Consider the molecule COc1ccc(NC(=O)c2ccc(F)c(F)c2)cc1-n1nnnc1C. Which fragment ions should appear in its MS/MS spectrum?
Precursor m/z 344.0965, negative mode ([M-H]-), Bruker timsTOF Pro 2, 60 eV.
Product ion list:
286.044|79; 173.036|172; 173.023|334; 172.052|589 "C9H6N3O-"; 160.052|999 "C8H6N3O-"; 147.020|81; 145.028|144; 133.041|272; 119.025|498; 113.020|173 "C6H3F2-"; 105.045|81; 93.015|179 "C6H2F-"
